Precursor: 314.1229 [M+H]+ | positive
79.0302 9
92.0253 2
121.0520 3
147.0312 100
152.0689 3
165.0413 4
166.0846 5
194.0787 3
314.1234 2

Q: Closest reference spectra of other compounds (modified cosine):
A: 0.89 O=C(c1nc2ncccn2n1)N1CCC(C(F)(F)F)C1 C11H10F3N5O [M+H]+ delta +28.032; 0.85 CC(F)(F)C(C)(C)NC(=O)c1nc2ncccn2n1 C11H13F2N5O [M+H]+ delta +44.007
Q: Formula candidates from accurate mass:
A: C9H20ClN5O5 (+1.0 ppm), C13H14F3N5O (+1.8 ppm), C15H20FNO3S (+2.7 ppm); 37 CHNOPSFCl formulas within 10 ppm
Q: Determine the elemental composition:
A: C13H14F3N5O
Q: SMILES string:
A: O=C(c1nc2ncccn2n1)N1CCCCCC1C(F)(F)F
Q: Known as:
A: 1-{[1,2,4]triazolo[1,5-a]pyrimidine-2-carbonyl}-2-(trifluoromethyl)azepane
Q: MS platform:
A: Bruker timsTOF Pro 2
Q: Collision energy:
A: 40 eV
Q: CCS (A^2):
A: 165.7
